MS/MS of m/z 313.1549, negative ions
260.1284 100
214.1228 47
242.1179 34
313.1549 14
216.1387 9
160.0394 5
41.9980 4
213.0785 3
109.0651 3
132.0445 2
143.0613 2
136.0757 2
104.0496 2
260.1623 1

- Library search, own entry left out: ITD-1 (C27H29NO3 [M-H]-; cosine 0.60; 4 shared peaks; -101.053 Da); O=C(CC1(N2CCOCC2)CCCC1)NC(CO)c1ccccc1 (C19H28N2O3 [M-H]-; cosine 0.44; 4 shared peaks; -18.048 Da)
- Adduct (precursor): [M-H]-
- Neutral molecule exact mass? 314.1630
- Molecular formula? C18H22N2O3
- Which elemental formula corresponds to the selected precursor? C18H21N2O3-
- MS2 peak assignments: 260.1284 C15H18NO3-, 242.1179 C15H16NO2-, 214.1228 C14H16NO-
- Which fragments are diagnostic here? 41.9980 = cyanate
- Which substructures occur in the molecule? carboxylic acid, amide, nitrile, benzene ring
- What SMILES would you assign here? N#CCCN(Cc1ccccc1)C(=O)C1CCCCC1C(=O)O
- Instrument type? Orbitrap ID-X
- Energy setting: NCE 15/20/60 merged
